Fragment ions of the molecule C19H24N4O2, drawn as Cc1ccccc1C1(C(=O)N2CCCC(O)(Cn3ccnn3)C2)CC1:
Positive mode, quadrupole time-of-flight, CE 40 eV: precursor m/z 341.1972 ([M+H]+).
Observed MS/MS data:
# DOMINANT (30-100%)
131.0861
# INTERMEDIATE (5-30%)
91.0546 116.0624 129.0700
# MINOR (0-5%)
96.0811 115.0550
Collision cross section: 177.8
